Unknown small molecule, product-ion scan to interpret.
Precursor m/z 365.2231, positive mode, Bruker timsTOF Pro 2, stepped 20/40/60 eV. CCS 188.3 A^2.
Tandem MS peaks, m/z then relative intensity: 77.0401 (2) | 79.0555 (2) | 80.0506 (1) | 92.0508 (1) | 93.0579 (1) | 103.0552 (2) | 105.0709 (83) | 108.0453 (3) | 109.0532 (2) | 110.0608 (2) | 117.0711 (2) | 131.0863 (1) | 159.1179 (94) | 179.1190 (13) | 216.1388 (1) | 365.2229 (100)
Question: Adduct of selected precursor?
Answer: [M+H]+
Question: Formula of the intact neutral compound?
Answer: C23H28N2O2
Question: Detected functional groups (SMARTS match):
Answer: amide; benzene ring; pyridine; pyrrolidine
Question: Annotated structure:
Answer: Cc1cccc(C2(C(=O)N3CCC(OCc4ccncc4)C3)CCCC2)c1
Question: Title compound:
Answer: 4-[({1-[1-(3-methylphenyl)cyclopentanecarbonyl]pyrrolidin-3-yl}oxy)methyl]pyridine
